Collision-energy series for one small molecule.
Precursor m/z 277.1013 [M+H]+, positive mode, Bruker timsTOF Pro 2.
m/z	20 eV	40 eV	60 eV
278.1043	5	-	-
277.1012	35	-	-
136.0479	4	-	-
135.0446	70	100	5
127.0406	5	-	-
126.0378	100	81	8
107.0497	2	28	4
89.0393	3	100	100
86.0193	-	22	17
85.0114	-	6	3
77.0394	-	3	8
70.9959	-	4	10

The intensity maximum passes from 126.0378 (C6H8NS+) at low energy to 89.0393 (C7H5+) at high energy.
From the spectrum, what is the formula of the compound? C14H16N2O2S
Best-matching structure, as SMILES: Cc1nc(CNC(=O)c2cccc(CO)c2)sc1C
